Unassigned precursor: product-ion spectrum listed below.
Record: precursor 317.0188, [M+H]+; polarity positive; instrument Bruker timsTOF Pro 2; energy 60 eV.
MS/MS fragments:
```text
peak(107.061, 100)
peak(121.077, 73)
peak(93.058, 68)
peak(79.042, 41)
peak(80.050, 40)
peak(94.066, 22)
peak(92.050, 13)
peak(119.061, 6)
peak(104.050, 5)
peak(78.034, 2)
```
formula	C12H13ClN2O2S2
smiles	Cc1cc(S(=O)(=O)N(C)Cc2cccnc2)sc1Cl
